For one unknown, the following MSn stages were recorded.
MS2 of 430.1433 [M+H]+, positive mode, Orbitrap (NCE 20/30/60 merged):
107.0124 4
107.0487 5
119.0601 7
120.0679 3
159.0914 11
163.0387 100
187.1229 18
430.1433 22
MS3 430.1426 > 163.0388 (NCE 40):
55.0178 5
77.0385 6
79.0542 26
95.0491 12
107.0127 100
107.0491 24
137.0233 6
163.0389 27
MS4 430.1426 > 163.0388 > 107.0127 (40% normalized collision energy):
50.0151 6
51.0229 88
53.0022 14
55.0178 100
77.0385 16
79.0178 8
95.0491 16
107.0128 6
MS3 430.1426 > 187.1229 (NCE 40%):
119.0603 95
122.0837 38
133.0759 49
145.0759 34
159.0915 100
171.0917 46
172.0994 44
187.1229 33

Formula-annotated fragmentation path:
C21H24N3O5S+ -(C12H17N3O2S)-> C9H7O3+ -(C3H4O)-> C6H3O2+
C21H24N3O5S+ -(C9H9NO5S)-> C12H15N2+
Which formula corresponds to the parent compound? C21H23N3O5S. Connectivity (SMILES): CN1c2ccccc2N(C2CCN(C(=O)c3cccc4c3OCCO4)CC2)S1(=O)=O.
